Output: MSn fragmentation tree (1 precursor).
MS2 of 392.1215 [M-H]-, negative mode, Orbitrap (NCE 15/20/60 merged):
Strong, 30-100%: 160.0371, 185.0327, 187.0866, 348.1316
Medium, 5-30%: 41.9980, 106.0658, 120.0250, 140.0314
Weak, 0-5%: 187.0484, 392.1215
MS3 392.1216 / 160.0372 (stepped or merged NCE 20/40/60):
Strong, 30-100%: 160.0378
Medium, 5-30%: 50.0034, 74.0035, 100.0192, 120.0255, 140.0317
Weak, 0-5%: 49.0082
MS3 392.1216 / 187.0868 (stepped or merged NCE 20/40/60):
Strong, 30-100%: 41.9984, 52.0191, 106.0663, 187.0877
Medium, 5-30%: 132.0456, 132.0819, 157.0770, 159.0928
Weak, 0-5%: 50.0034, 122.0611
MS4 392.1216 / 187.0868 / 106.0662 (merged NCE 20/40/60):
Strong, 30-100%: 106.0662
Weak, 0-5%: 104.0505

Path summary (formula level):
C19H17F3N3O3-, minus C12H12N2O3 gives C7H5F3N-
C19H17F3N3O3-, minus C8H6F3NO2 gives C11H11N2O-, minus C4H3NO gives C7H8N-
What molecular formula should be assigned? C19H18F3N3O3. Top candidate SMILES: Cc1ccc(N2CC(CNC(=O)Nc3ccccc3C(F)(F)F)OC2=O)cc1.
